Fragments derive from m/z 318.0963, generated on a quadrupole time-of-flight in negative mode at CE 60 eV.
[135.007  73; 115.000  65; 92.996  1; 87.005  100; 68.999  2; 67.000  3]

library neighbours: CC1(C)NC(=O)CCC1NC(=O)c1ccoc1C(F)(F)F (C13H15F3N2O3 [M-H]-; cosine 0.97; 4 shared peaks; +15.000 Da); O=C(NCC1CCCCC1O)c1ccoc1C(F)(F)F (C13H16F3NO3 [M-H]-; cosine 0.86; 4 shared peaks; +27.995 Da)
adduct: [M-H]-
neutral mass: 319.1031
formula: C14H16F3NO4
smiles: O=C(NC1CC(O)C12CCOCC2)c1ccoc1C(F)(F)F
